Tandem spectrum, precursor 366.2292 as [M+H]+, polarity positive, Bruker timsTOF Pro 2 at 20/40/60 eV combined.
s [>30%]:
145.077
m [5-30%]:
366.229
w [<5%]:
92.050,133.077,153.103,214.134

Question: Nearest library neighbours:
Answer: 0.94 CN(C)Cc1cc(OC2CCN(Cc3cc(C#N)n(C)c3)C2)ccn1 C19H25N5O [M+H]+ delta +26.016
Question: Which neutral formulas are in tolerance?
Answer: C21H27N5O (+1.0 ppm), C18H28FN5O2 (-2.1 ppm), C21H35NS2 (+2.3 ppm), C17H33ClFN3O2 (-7.1 ppm), C14H32N5O4P (+7.5 ppm); 24 CHNOPSFCl formulas within 10 ppm
Question: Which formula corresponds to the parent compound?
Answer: C21H27N5O
Question: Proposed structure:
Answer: Cc1ccc2ncc(CN3CCC(Oc4ccnc(CN(C)C)c4)C3)n2c1
